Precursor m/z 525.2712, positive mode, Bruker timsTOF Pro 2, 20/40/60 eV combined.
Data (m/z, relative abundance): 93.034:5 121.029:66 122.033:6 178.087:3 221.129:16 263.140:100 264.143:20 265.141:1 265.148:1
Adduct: [2M+H]+
Neutral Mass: 262.1317
Formula: C14H18N2O3
Precursor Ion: C28H37N4O6+
Fragments: 263.140 C14H19N2O3+; 221.129 C12H17N2O2+; 121.029 C7H5O2+; 93.034 C6H5O+
Groups: amide, phenol, benzene ring
Smiles: CC(=O)N1CCCN(C(=O)c2cccc(O)c2)CC1
